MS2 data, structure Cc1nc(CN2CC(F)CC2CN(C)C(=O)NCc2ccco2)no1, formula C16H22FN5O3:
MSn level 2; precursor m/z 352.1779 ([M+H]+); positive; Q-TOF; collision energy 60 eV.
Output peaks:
80.0502 14
81.0341 75
82.0657 21
88.0563 8
94.0657 45
102.0718 74
107.0609 7
112.0563 10
114.0718 100
127.0670 9
156.0938 32
CCS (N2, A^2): 181.2
